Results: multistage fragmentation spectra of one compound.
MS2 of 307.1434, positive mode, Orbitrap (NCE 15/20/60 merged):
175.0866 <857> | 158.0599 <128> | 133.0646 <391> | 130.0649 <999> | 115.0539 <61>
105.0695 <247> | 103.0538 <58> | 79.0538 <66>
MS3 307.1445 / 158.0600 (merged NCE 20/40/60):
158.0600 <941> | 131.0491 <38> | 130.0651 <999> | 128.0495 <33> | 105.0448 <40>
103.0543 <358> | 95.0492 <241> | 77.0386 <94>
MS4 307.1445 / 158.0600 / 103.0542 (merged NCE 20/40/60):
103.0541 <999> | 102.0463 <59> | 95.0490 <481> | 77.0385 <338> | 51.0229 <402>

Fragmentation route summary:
C19H19N2O2+, minus C9H11NO gives C10H8NO+, minus C2HNO gives C8H7+
1. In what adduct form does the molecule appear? [M+H]+
2. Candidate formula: C19H18N2O2
3. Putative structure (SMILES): c1ccc2c(c1)CC(O)C2NC(=O)Cc1c[nH]c2ccccc12
